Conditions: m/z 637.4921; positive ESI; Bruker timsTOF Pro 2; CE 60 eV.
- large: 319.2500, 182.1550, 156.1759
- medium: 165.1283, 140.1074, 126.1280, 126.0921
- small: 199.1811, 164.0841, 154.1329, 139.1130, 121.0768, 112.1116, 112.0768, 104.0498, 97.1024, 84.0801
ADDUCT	[2M+H]+
FORMULA	C18H30N4O
SMILES	CCC1(CC)CCCN(C(=O)NC2CCc3[nH]ncc3C2)CC1
